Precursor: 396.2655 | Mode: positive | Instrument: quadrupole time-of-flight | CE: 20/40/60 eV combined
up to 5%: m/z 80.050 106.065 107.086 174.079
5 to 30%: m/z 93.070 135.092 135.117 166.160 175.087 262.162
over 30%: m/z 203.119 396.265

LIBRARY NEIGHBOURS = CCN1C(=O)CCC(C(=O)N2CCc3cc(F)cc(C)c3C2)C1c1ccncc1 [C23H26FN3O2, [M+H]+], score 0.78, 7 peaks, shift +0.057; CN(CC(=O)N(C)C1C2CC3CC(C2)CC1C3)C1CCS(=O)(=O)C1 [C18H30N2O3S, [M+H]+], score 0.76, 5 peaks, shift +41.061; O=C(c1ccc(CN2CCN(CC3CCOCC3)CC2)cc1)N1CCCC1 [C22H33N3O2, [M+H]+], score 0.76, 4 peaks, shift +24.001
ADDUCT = [M+H]+
FORMULA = C24H33N3O2
FRAGMENTS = 203.119 C12H15N2O+, 175.087 C10H11N2O+, 135.117 C10H15+
SMILES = CCN1C(=O)CCC(C(=O)N(C)C2C3CC4CC(C3)CC2C4)C1c1ccncc1
